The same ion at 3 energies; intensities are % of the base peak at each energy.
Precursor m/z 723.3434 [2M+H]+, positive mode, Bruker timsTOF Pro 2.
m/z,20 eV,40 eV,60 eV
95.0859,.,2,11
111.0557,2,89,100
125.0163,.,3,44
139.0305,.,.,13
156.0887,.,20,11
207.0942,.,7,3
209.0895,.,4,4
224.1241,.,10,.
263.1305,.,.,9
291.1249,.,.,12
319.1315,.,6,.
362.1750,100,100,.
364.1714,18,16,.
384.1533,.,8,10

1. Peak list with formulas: 362.1750 C18H25ClN5O+; 156.0887 C5H10N5O+; 139.0305 C8H8Cl+; 125.0163 C7H6Cl+; 95.0859 C7H11+
2. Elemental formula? C18H24ClN5O
3. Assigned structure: NCCn1cc(C(=O)NCC2(c3ccc(Cl)cc3)CCCCC2)nn1
